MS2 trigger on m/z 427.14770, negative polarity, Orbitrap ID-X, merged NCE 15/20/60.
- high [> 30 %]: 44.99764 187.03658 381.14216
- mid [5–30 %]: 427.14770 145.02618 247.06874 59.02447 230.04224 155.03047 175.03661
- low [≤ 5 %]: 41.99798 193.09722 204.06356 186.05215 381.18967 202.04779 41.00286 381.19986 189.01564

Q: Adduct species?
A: [M+HCOO]-
Q: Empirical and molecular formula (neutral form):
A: C19H21F3N2O3
Q: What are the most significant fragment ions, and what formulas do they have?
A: 381.14216 C19H20F3N2O3-, 59.02447 CH3N2O-, 41.99798 CNO-
Q: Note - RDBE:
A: 9
Q: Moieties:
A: alcohol; methoxy; urea; benzene ring; trifluoromethyl
Q: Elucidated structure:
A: COc1ccc(CCNC(=O)NCC(O)c2ccc(C(F)(F)F)cc2)cc1
